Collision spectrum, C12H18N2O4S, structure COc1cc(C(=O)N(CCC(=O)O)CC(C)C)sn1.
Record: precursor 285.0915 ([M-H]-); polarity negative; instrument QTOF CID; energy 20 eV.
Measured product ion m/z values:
Tall: [114.002 [C4H4NOS-] / 213.070 [C9H13N2O2S-]]
Medium: [81.975 [C3NS-] / 285.092 [C12H17N2O4S-]]
Short: [98.979 [C3HNOS-]]
Ion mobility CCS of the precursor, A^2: 167.1
